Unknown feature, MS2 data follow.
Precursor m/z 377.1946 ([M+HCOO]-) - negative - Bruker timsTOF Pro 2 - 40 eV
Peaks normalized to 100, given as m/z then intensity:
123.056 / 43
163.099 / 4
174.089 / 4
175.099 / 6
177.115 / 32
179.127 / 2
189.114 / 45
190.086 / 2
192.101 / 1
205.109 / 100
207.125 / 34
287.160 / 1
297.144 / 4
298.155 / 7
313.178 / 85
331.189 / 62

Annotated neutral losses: CH2O2 (formic acid from the adduct) to 331.189. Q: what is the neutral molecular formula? C16H24N6O2. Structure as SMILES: CN(C)c1nnc(C2CC(O)C(CNC(=O)c3ccn(C)c3)C2)[nH]1.
